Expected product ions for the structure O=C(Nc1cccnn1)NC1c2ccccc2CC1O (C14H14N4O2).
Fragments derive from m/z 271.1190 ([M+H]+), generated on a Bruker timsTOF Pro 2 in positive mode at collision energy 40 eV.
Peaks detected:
mz:91.055 int:6,
mz:96.056 int:100,
mz:103.055 int:2,
mz:105.071 int:16,
mz:115.055 int:3,
mz:122.035 int:41,
mz:133.066 int:46
